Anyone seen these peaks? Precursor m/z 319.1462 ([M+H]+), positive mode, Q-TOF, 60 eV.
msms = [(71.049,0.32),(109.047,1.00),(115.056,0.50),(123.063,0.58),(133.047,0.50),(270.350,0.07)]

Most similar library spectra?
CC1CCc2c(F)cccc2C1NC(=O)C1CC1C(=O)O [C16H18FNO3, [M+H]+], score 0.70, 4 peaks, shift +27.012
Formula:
C17H19FN2O3
Do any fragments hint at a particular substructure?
109.047 = fluorobenzyl
What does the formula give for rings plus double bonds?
9
List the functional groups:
benzene ring; aryl fluoride
Write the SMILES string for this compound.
Fc1ccc(C2(c3nc(C4CCCO4)no3)CCOCC2)cc1
Identified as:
5-[4-(4-fluorophenyl)oxan-4-yl]-3-(oxolan-2-yl)-1,2,4-oxadiazole
